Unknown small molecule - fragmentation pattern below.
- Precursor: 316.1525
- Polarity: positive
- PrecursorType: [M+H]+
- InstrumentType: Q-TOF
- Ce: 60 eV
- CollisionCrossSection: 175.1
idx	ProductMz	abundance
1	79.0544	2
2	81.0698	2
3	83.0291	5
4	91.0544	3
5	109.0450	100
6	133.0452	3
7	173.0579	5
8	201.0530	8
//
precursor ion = C16H21F3NO2+
formula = C16H20F3NO2
rdbe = 6
groups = amide; alcohol; benzene ring; trifluoromethyl
smiles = O=C(NC1CCCC1CO)c1ccc(CCC(F)(F)F)cc1
